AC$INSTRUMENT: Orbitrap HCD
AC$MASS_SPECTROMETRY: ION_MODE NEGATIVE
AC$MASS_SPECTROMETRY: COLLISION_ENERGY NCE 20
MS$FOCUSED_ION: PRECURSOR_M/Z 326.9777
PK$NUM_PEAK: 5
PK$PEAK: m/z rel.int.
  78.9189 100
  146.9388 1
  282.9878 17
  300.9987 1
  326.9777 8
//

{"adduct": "[M-H]-", "formula": "C15H9BrN2O2", "neutral_losses": "CO2 (carbon dioxide) to 282.9878", "diagnostic_ions": "78.9189 = bromide", "groups": "carboxylic acid; benzene ring; pyridine; aryl bromide", "smiles": "O=C(O)c1cc(-c2ccccn2)nc2ccc(Br)cc12"}
